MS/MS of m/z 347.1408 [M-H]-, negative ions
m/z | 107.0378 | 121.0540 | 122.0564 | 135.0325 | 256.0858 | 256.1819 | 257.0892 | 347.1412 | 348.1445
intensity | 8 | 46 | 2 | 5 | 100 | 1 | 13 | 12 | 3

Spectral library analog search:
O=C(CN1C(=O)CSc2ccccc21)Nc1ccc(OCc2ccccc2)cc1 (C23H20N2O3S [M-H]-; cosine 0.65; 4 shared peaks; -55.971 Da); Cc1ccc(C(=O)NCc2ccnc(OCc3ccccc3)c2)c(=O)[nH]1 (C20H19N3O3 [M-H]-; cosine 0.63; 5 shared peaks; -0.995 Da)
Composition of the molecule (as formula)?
C21H20N2O3
Unsaturation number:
13
Output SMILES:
Cc1ccc(C(=O)Nc2ccc(OCc3ccccc3)cc2C)c(=O)[nH]1
Instrument:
Bruker timsTOF Pro 2
Energy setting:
20/40/60 eV combined
Collision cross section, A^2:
195.1
